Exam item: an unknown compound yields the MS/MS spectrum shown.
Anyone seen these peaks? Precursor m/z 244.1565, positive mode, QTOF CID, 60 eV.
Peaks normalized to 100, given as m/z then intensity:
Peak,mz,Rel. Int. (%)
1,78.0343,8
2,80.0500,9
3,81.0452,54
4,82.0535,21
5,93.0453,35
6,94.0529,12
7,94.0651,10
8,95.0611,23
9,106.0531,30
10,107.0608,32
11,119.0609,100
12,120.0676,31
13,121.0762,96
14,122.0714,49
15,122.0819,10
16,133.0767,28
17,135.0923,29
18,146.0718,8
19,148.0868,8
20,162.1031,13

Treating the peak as [M+H]+ leaves a neutral of 244.1565 - 1.0073 = 243.1492 Da.
At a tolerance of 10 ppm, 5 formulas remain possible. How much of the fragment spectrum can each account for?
C10H18FN5O -1.3 ppm, 73%
C13H17N5 +3.4 ppm, 98%
C12H22ClN3 -4.1 ppm, 21%
C7H19F2N5O2 -6.0 ppm, 7%
C12H21NO4 +8.9 ppm, 5%
On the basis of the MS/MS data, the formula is C13H17N5 (+3.4 ppm; 8 rings and double bonds).
Assign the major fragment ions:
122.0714 C6H8N3+, loss of C7H10N2
121.0762 C7H9N2+, loss of C6H9N3
119.0609 C7H7N2+, loss of C6H11N3
107.0608 C6H7N2+, loss of C7H11N3
106.0531 C6H6N2+, loss of C7H12N3
93.0453 C5H5N2+, loss of C8H13N3
81.0452 C4H5N2+, loss of C9H13N3
Pieces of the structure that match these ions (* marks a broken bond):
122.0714 *CNc1cc(C)ncn1
121.0762 *C1CCc2nccn2C1
119.0609 *C1CCc2nccn2C1
107.0608 *CCc1nccn1C*
Which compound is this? N-({5H,6H,7H,8H-imidazo[1,2-a]pyridin-6-yl}methyl)-6-methylpyrimidin-4-amine, C13H17N5, SMILES Cc1cc(NCC2CCc3nccn3C2)ncn1.
